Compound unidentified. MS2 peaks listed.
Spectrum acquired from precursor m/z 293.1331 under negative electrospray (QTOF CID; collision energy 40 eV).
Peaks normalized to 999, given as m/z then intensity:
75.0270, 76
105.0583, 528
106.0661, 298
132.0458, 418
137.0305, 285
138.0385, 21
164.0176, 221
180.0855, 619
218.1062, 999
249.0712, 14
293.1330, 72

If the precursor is [M-H]-, then M = 293.1331 + 1.0073 = 294.1404 Da.
Mass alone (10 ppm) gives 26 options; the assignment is C15H22N2O2S, error +0.6 ppm, RDBE 6.
Key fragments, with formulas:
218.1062 C12H14N2O2-, loss of C3H7S
180.0855 C10H14NS-, loss of C5H7NO2
164.0176 C8H6NOS-, loss of C7H15NO
137.0305 C7H7NS-, loss of C8H14NO2
132.0458 C8H6NO-, loss of C7H15NOS
106.0661 C7H8N-, loss of C8H13NO2S
105.0583 C7H7N-, loss of C8H14NO2S
Portions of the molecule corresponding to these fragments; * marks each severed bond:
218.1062 *Cc1cccc(NC(=O)C2COCCN2)c1
180.0855 *Nc1cccc(CSC(C)C)c1
164.0176 *SCc1cccc(NC(*)=O)c1
137.0305 *Nc1cccc(CS*)c1
Taken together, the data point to CC(C)SCc1cccc(NC(=O)C2COCCN2)c1 (C15H22N2O2S).
Caveat: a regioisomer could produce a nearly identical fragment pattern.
